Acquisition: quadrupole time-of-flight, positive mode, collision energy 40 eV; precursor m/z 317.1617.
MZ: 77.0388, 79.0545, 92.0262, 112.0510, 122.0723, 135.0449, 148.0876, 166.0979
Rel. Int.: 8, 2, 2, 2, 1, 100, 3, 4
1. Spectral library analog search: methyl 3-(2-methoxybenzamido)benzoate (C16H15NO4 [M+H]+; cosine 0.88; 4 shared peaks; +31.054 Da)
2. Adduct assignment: [M+H]+
3. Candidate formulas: C8H22ClFN8O2 (+1.9 ppm), C13H27ClF2N2S (-2.3 ppm), C16H20N4O3 (+2.8 ppm), C10H21N8O2P (+6.1 ppm); 36 CHNOPSFCl formulas within 10 ppm
4. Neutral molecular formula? C16H20N4O3
5. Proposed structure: COc1ccccc1C(=O)NCC1CCC(c2nc(C)n[nH]2)O1
6. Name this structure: 2-methoxy-N-{[(2R,5S)-5-(3-methyl-1H-1,2,4-triazol-5-yl)oxolan-2-yl]methyl}benzamide
